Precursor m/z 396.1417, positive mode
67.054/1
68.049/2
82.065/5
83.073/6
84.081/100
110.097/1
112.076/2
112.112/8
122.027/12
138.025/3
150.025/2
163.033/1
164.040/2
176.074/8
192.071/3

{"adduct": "[M+H]+", "neutral_mass": "395.1337", "formula": "C18H25N3O3S2", "rdbe": "8", "smiles": "CCS(=O)(=O)N1CCCC(C(=O)Nc2sc3c(c2C#N)CCCCC3)C1", "instrument": "Bruker timsTOF Pro 2", "collision_energy": "60 eV", "ccs": "193.0"}
